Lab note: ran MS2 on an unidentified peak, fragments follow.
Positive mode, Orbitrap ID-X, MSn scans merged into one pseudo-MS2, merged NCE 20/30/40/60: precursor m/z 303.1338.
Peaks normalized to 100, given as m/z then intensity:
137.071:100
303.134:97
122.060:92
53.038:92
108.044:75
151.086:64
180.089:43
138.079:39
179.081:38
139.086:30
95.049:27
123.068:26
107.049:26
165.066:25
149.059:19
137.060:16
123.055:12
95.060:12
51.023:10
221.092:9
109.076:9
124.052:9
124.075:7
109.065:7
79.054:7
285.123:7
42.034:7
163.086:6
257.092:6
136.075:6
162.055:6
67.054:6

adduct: [M+H]+
formula: C16H18N2O4
smiles: c1(OC)ccc(OCC(=O)NN=C(C)c2ccc(C)o2)cc1
